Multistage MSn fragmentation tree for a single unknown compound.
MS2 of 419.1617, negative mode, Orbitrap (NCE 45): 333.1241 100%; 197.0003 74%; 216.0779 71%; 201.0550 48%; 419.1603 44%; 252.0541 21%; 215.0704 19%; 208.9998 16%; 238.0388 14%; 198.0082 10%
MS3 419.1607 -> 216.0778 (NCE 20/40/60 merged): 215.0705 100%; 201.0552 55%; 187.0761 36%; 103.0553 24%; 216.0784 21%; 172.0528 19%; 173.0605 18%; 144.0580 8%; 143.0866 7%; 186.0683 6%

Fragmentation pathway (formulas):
C23H28ClO5- -(C10H16ClO2)-> C13H12O3-
The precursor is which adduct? [M-H]-. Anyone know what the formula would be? C23H29ClO5. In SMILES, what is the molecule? C1(C)(C)OC(C(C)=CCCC(C)=CCc2c(O)c(Cl)c(C)c(C=O)c2O)CC1=O. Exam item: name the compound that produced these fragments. Ascofuranone.
